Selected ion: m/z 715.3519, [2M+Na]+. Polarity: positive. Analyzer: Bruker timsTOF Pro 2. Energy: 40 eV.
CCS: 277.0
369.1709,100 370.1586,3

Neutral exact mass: 346.1805
Predicted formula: C18H23FN4O2
